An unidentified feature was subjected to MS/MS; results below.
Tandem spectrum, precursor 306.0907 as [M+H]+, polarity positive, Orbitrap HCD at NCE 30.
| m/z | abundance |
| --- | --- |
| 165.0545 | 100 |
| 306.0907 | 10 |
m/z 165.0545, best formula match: C9H9O3+
Candidate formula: C14H15N3O3S
What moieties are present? amide; methoxy; benzene ring
Structure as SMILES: COc1cccc(C(=O)Nc2nnc(C3CC3)s2)c1OC
